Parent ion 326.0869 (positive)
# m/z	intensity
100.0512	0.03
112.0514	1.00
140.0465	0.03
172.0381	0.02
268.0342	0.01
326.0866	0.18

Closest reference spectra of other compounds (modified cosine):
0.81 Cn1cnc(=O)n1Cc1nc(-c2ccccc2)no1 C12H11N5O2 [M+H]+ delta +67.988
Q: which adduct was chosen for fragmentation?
[M+H]+
Best-fit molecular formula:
C13H10F3N5O2
SMILES:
Cn1cnn(Cc2nc(-c3cccc(C(F)(F)F)c3)no2)c1=O
Instrument:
Bruker timsTOF Pro 2
CE:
20 eV
Collision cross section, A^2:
168.8
